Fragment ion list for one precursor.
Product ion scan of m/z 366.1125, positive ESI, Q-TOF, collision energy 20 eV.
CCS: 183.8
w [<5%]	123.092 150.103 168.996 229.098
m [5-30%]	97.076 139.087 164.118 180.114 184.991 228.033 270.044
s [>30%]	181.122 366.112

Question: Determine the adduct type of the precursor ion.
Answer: [M+H]+
Question: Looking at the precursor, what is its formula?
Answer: C16H20N3O5S+
Question: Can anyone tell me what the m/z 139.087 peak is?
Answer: C7H11N2O+
Question: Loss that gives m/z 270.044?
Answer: C5H8N2
Question: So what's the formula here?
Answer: C16H19N3O5S
Question: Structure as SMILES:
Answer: CCn1cc(C2CN(S(=O)(=O)c3ccc4c(c3)OCO4)CCO2)cn1
